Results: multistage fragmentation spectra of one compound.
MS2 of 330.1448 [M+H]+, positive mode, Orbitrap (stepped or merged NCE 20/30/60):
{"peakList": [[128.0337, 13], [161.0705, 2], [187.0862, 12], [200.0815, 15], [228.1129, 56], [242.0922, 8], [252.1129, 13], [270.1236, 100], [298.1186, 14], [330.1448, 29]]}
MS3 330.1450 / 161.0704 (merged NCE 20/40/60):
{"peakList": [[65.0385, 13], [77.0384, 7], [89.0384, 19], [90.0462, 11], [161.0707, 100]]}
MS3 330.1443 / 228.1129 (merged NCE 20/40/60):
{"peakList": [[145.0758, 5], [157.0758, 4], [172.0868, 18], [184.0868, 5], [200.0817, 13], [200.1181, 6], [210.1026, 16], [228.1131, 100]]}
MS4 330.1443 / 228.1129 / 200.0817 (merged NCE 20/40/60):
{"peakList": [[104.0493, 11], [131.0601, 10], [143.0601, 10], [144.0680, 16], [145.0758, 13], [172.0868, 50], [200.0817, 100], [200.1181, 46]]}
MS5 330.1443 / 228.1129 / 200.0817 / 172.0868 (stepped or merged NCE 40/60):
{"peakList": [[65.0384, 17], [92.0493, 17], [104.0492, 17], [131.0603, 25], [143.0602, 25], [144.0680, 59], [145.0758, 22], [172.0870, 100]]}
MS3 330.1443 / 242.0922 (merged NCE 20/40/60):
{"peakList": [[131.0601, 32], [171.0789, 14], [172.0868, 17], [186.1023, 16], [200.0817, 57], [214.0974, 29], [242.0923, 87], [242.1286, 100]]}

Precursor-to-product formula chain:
C17H20N3O4+, minus C8H11NO3 gives C9H9N2O+
C17H20N3O4+, minus C4H6O3 gives C13H14N3O+, minus C2H4 gives C11H10N3O+, minus CO gives C10H10N3+
C17H20N3O4+, minus C4H8O2 gives C13H12N3O2+
1. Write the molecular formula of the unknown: C17H19N3O4
2. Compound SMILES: COCC(=O)N1CCCc2ccc(NC(=O)c3cc(C)on3)cc21
